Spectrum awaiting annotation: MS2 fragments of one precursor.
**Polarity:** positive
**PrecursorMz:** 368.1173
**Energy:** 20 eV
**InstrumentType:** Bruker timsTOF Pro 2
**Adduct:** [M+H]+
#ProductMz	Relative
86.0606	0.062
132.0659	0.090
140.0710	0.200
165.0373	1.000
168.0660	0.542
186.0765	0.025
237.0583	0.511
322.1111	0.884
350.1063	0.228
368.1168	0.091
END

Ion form [M+H]+; neutral M computed as 368.1173 - 1.0073 = 367.1100.
A 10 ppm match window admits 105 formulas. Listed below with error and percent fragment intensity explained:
C10H21N7O4S2 +1.0 ppm, 84%
C15H15F2N5O4 +2.2 ppm, 70%
C17H21NO6S +2.9 ppm, 98%
C15H23F2NO3S2 +3.5 ppm, 98%
C15H18FN5O3S -3.9 ppm, 66%
Tied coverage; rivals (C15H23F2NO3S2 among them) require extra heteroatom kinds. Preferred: C17H21NO6S, +2.9 ppm, RDBE 8.
Proposed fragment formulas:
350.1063 C17H20NO5S+, loss of water (H2O)
322.1111 C16H20NO4S+, loss of formic acid (or H2O + CO) (CH2O2)
237.0583 C12H13O3S+, loss of C5H9NO3
168.0660 C8H10NO3+, loss of C9H12O3S
165.0373 C9H9OS+, loss of C8H13NO5
Substructures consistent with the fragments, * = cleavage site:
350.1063 *C(=O)C1COCCN1C(=O)CCS(=O)(=O)c1ccc2c(c1)CCC2
322.1111 *C1COCCN1C(=O)CCS(=O)(=O)c1ccc2c(c1)CCC2
237.0583 *C(=O)CCS(=O)(=O)c1ccc2c(c1)CCC2
168.0660 *CCC(=O)N1CCOCC1C(*)=O
Identity: 4-[3-(2,3-dihydro-1H-indene-5-sulfonyl)propanoyl]morpholine-3-carboxylic acid, C17H21NO6S, structure O=C(O)C1COCCN1C(=O)CCS(=O)(=O)c1ccc2c(c1)CCC2.
